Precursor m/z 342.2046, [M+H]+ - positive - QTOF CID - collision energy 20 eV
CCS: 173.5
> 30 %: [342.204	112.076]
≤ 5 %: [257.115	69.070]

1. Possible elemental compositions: C16H28ClN5O (-2.7 ppm), C17H23N7O (+2.7 ppm), C15H33FNO2PS (+5.7 ppm), C16H30F3NOS (-7.9 ppm), C18H28FNO4 (-8.5 ppm); 31 CHNOPSFCl formulas within 10 ppm
2. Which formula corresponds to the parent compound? C17H23N7O
3. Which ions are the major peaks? 257.115 C12H13N6O+; 112.076 C6H10NO+; 69.070 C5H9+
4. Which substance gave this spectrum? 2-[4-(piperidine-1-carbonyl)piperazin-1-yl]-6-(1H-pyrazol-1-yl)pyrazine
5. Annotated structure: O=C(N1CCCCC1)N1CCN(c2cncc(-n3cccn3)n2)CC1
